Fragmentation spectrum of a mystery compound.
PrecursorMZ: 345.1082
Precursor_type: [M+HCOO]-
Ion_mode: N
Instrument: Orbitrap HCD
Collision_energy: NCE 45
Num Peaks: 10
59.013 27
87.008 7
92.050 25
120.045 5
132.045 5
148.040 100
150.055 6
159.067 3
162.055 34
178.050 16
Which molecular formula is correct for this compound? C16H16N2O4. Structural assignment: O=C(Nc1ccccc1)C(O)C(O)C(=O)Nc1ccccc1. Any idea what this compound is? 2,3-dihydroxy-N,N'-diphenylbutanediamide.
